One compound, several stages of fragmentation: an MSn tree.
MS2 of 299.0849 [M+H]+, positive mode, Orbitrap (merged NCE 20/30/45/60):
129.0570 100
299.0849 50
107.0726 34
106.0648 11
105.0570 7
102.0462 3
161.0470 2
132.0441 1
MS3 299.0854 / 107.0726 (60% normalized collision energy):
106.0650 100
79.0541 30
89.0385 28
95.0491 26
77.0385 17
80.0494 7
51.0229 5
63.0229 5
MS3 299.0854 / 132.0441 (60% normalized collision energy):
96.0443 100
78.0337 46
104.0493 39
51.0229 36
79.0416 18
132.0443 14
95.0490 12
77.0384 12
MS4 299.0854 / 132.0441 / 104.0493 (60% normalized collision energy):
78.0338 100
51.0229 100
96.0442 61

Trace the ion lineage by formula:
C16H15N2O2S+, minus C9H6NO2S gives C7H9N+
{"formula": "C16H14N2O2S", "smiles": "c1(S(=O)(=O)Nc2ccccc2C)cccc2ncccc12"}
